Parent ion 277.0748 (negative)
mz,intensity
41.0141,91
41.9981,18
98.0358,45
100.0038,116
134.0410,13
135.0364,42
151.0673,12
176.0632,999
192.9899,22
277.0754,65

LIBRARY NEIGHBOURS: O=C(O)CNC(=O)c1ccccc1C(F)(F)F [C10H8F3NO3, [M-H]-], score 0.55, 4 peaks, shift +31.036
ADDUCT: [M-H]-
NEUTRAL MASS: 278.0815
FORMULA: C12H11FN4O3
FRAGMENTS: 176.0632 C9H7FN3-; 100.0038 C3H2NO3-
SMILES: Cc1nc(C(=O)NCC(=O)O)nn1-c1ccc(F)cc1
INSTRUMENT: Orbitrap ID-X
COLLISION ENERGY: 30% (normalized)
